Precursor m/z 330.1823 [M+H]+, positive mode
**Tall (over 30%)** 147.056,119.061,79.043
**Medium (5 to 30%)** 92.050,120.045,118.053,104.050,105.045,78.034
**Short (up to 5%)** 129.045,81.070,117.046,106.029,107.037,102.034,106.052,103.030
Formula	C18H23N3O3
Groups	amide, pyridine
Smiles	CC(C)OC1CCC(NC(=O)c2cc(-c3ccncc3)on2)CC1
Name	N-[4-(propan-2-yloxy)cyclohexyl]-5-(pyridin-4-yl)-1,2-oxazole-3-carboxamide
Instrument	Bruker timsTOF Pro 2
Collision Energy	60 eV
Ccs	201.4
